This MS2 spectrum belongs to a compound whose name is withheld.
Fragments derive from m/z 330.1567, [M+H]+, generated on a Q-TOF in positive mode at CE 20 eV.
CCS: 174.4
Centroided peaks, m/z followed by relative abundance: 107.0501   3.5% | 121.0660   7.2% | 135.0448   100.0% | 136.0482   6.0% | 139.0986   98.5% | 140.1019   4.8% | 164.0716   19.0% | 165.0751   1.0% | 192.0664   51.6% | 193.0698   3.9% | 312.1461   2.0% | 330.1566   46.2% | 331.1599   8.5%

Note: [M+H]+ assumed; M = 330.1567 - 1.0073 = 329.1494 Da.
Neutral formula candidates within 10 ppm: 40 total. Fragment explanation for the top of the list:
C13H20FN5O4 -1.5 ppm, 96%
C16H19N5O3 +1.9 ppm, 96%
C11H25FN3O5P -6.6 ppm, 97%
Equal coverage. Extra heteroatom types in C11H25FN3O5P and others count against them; C16H19N5O3 stands (+1.9 ppm, RDBE 10).
Formulas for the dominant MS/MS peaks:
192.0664 C10H10NO3+, loss of C6H10N4
164.0716 C9H10NO2+, loss of C7H10N4O
139.0986 C6H11N4+, loss of C10H9NO3
135.0448 C8H7O2+, loss of C8H13N5O; methylenedioxybenzyl or methoxybenzoyl
107.0501 C7H7O+, loss of C9H13N5O2
Fragment-to-structure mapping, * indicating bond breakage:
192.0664 *C(=O)CNC(=O)c1cccc(OC)c1
164.0716 *CNC(=O)c1cccc(OC)c1
139.0986 *N1CCn2nc(C)nc2C1
135.0448 *C(=O)c1cccc(OC)c1
Here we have 3-methoxy-N-(2-{2-methyl-5H,6H,7H,8H-[1,2,4]triazolo[1,5-a]pyrazin-7-yl}-2-oxoethyl)benzamide, C16H19N5O3, whose SMILES is C(=O)(NCC(=O)N1CCn2nc(C)nc2C1)c1cccc(OC)c1.
